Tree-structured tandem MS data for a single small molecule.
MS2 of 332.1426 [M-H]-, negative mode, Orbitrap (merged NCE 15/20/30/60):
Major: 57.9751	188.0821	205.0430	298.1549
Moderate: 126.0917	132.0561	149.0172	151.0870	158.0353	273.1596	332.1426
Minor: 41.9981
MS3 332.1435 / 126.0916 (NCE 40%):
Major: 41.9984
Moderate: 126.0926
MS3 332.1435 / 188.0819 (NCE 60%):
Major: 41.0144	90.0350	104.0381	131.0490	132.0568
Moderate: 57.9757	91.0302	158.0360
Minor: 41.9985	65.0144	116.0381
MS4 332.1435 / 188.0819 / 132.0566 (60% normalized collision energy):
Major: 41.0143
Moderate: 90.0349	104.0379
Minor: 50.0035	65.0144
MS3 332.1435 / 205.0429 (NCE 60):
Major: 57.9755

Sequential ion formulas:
C17H22N3O2S-, minus C10H10N2OS gives C7H12NO-
C17H22N3O2S-, minus C7H13NO gives C10H9N2OS-
1. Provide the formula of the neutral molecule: C17H23N3O2S
2. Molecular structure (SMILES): CCC(=O)Nc1cccc(NC(=S)NC(=O)C2CCCCC2)c1
